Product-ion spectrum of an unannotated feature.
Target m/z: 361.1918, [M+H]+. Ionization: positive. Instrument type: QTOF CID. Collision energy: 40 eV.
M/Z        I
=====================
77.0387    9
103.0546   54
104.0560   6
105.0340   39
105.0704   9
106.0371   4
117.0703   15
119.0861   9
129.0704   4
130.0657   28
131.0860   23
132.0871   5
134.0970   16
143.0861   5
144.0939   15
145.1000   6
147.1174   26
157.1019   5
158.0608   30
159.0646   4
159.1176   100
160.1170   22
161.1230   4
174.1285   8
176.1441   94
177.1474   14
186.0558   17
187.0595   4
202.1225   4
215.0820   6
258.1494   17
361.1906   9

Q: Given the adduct [M+H]+, what is the neutral mass? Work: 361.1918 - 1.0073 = 360.1845 Da.
Searched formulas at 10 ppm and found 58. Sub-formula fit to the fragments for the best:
C20H25FN2O3 -1.1 ppm, 88%
C14H26FN6O2P +1.8 ppm, 85%
C23H24N2O2 +2.1 ppm, 88%
C20H28N2O2S -7.3 ppm, 88%
Parsimony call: C23H24N2O2 (+2.1 ppm, RDBE 13) beats C20H25FN2O3, which covers the fragments equally but needs more heteroatom kinds.
Observed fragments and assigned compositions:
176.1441 C12H18N+, loss of C11H7NO2
159.1176 C12H15+, loss of C11H10N2O2
158.0608 C10H8NO+, loss of C13H17NO
147.1174 C11H15+, loss of C12H10N2O2
131.0860 C10H11+, loss of C13H14N2O2
130.0657 C9H8N+, loss of C14H17NO2
103.0546 C8H7+, loss of C15H18N2O2
Possible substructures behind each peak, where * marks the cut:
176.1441 *N1CCc2c(cccc2C(C)C)C1
159.1176 *CCc1c(C*)cccc1C(C)C
158.0608 *Cc1coc(-c2ccccc2)n1
130.0657 *c1cccc2c1CCN(*)C2
Confirmed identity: 2-(2-phenyl-1,3-oxazol-4-yl)-1-[5-(propan-2-yl)-1,2,3,4-tetrahydroisoquinolin-2-yl]ethan-1-one, C23H24N2O2, CC(C)c1cccc2c1CCN(C(=O)Cc1coc(-c3ccccc3)n1)C2
